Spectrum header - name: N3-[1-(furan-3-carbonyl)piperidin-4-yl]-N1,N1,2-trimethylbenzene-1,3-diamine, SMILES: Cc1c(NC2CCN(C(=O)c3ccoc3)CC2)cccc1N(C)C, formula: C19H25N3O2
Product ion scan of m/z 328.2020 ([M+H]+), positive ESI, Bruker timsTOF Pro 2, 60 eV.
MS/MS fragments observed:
small peaks (≤ 5 %): m/z 175.1243, 163.1225, 158.0856, 147.0913, 145.0758, 133.0757, 132.0686, 119.0736, 107.0733, 106.0656, 82.0661
mid-size peaks (5–30 %): m/z 173.1077, 160.1000, 159.0928, 144.0810, 136.0997, 135.0917, 121.0768, 120.0810
big peaks (> 30 %): m/z 95.0133
CCS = 185.7
